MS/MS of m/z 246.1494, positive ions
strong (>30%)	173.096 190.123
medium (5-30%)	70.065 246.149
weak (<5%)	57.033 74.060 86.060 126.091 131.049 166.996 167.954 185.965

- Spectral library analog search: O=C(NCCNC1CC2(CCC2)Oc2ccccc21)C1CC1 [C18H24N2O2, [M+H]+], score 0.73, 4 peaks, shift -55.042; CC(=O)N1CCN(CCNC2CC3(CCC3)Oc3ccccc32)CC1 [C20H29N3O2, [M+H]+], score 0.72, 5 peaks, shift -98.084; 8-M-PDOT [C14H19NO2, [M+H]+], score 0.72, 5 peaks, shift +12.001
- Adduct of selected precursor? [M+H]+
- Deduce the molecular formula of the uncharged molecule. C15H19NO2
- Elemental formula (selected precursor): C15H20NO2+
- Which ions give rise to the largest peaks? 190.123 C12H16NO+; 173.096 C12H13O+; 131.049 C9H7O+; 70.065 C4H8N+
- What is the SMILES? c12cccc(C3CC3CNC(=O)CC)c1CCO2
- Assigned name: Tasimelteon
- MS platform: Orbitrap ID-X
- Energy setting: NCE 15
